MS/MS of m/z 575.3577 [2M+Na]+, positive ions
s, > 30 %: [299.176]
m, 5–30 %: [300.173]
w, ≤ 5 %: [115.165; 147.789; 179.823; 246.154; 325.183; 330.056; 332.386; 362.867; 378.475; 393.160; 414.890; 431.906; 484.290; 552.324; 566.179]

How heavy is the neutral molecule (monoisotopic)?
276.1838
Formula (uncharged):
C16H24N2O2
Instrument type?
Bruker timsTOF Pro 2
Collision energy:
stepped 20/40/60 eV
Collision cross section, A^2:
254.0
